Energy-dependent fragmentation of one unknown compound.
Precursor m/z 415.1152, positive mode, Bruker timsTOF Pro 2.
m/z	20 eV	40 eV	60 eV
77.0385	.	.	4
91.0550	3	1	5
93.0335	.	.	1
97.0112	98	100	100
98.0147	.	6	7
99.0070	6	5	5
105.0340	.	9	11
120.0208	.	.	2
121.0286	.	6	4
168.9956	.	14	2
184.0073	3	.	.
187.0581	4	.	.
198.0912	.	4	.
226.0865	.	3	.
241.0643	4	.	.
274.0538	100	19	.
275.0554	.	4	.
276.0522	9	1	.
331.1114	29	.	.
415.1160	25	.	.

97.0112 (C5H5S+) becomes the base peak at high energy, while 274.0538 (C14H12NO3S+) holds that role at low energy.
Which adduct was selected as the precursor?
[M+H]+
Note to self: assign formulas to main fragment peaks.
331.1114 C17H19N2O3S+, 274.0538 C14H12NO3S+, 168.9956 C7H5O3S+, 105.0340 C7H5O+, 97.0112 C5H5S+
Formula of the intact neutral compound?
C21H22N2O3S2
Structure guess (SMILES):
CCN(Cc1cccs1)C(=O)c1cccc(S(=O)(=O)NCc2ccccc2)c1
